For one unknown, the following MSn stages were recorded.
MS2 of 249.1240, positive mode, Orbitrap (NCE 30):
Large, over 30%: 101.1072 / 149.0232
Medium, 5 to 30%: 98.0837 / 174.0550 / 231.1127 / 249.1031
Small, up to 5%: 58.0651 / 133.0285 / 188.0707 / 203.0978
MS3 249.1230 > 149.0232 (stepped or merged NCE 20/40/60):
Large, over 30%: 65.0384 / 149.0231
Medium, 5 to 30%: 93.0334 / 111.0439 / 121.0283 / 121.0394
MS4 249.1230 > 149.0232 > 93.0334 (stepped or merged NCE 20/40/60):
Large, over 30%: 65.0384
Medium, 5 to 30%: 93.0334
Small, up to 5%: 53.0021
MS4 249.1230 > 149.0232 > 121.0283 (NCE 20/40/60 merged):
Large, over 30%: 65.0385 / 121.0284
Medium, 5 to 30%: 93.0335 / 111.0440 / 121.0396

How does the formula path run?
C13H17N2O3+ -(C5H12N2)-> C8H5O3+ -(C2O2)-> C6H5O+
C13H17N2O3+ -(C5H12N2)-> C8H5O3+ -(CO)-> C7H5O2+
adduct: [M+H]+
formula: C13H16N2O3
smiles: CN1CCN(C(=O)c2ccccc2C(=O)O)CC1
